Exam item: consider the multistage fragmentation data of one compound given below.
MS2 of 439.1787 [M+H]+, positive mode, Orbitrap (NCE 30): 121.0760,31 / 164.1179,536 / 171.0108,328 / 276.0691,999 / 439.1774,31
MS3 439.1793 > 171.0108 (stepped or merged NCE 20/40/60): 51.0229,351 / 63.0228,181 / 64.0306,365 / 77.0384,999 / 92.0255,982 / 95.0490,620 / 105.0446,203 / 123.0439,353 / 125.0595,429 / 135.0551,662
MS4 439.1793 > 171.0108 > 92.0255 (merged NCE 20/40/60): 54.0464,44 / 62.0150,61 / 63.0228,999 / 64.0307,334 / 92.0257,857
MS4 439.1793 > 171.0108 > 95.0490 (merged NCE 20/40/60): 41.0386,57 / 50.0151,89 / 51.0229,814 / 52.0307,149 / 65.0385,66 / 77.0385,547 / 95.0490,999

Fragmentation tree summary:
C23H27N4O3S+ -(C16H20N4)-> C7H7O3S+ -(CH3O2S)-> C6H4O+
C23H27N4O3S+ -(C16H20N4)-> C7H7O3S+ -(CO2S)-> C6H7O+
Assigned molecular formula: C23H26N4O3S. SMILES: COc1ccc(S(=O)(=O)Nc2ccc(CN3CCN(c4ccccn4)CC3)cc2)cc1.
